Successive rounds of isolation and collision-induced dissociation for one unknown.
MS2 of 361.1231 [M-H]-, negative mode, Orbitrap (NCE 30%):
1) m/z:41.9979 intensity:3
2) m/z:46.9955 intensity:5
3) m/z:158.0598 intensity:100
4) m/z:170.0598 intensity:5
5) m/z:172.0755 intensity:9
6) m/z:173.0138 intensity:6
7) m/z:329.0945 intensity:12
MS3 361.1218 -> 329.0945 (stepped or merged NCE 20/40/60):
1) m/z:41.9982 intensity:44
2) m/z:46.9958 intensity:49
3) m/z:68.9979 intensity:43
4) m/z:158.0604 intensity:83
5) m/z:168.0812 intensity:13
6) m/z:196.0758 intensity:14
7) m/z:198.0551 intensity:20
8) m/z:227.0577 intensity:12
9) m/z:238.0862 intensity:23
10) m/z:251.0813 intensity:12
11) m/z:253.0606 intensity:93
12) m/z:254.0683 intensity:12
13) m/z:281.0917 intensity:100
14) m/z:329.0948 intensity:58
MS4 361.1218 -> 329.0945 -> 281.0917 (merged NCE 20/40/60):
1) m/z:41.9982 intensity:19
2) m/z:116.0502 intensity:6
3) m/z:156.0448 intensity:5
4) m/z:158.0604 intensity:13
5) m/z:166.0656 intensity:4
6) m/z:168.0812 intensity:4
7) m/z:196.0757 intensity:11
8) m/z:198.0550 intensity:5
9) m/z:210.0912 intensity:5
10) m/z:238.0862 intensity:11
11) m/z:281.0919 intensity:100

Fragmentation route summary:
C18H21N2O4S- -(CH4O)-> C17H17N2O3S- -(CH4S)-> C16H13N2O3-
Which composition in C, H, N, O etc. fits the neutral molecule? C18H22N2O4S
SMILES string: c1cccc2c(C(C)=O)cn(CC(=O)NC(CCSC)C(=O)OC)c12
